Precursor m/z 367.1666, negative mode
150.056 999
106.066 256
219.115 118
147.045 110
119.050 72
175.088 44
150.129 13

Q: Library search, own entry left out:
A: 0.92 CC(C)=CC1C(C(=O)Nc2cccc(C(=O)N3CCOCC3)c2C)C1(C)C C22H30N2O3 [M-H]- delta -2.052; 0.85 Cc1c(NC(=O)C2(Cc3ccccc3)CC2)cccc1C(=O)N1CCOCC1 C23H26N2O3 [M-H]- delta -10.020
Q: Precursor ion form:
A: [M-H]-
Q: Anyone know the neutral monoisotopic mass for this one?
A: 368.1736
Q: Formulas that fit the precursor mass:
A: C21H24N2O4 (+0.7 ppm), C16H33ClN2OS2 (+4.3 ppm), C17H20N8O2 (+8.0 ppm), C24H26ClF (+8.6 ppm); 69 CHNOPSFCl formulas within 10 ppm
Q: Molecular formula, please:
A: C21H24N2O4
Q: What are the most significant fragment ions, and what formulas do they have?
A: 219.115 C12H15N2O2-, 147.045 C9H7O2-, 106.066 C7H8N-
Q: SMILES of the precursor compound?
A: Cc1c(NC(=O)CCc2ccccc2O)cccc1C(=O)N1CCOCC1
Q: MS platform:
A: Bruker timsTOF Pro 2
Q: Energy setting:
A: 40 eV
Q: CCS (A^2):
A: 191.6
